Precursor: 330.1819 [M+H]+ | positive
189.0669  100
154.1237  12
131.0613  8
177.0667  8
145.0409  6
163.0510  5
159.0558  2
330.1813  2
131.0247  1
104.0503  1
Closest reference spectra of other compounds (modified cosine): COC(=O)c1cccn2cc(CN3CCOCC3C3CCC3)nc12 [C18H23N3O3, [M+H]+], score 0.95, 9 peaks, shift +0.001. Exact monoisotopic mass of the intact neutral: 329.1739. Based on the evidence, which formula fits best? C18H23N3O3. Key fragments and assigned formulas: 189.0669 C10H9N2O2+; 177.0667 C9H9N2O2+; 154.1237 C9H16NO+; 145.0409 C8H5N2O+; 131.0613 C8H7N2+. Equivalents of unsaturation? 9. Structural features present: ester; methoxy; tertiary amine; pyridine; morpholine; imidazole. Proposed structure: C1CCCC2C1OCCN2Cc1cn2cccc(C(=O)OC)c2n1. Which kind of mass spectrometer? Bruker timsTOF Pro 2. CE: 40 eV. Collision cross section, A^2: 178.8.
